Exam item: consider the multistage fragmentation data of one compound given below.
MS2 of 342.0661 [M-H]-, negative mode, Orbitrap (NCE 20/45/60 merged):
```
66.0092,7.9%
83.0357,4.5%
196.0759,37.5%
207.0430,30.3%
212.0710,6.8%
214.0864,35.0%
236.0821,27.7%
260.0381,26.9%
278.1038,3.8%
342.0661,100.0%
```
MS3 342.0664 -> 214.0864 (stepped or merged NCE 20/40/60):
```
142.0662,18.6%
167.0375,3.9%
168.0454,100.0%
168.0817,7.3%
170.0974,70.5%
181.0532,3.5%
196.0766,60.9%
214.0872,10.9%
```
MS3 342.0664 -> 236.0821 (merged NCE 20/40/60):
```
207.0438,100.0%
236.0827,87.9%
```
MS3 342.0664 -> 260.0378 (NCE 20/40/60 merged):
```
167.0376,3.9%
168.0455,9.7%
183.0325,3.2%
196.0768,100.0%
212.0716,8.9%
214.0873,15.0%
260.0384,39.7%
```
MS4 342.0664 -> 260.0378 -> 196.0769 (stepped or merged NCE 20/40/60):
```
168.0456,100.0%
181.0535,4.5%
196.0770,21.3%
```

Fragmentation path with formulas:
C15H12N5O3S- -(C2H2N4)-> C13H10NO3S- -(O2S)-> C13H10NO-
formula	C15H13N5O3S
smiles	CCN1C(=O)c2cccc3c(S(=O)(=O)Nc4ncn[nH]4)ccc1c23
